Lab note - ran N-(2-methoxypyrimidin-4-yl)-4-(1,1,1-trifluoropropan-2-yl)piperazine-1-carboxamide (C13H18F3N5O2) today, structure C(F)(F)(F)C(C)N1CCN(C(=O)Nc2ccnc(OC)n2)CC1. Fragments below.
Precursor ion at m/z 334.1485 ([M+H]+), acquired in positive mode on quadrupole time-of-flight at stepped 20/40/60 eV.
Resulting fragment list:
81.045 2 C4H5N2+
108.056 21
109.040 9
139.051 4
140.069 7 C5H9F3N+
152.046 100 C6H6N3O2+
167.080 5 C6H10F3N2+
183.111 53 C7H14F3N2+
209.090 4 C8H12F3N2O+
334.148 2 C13H19F3N5O2+
CCS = 179.0
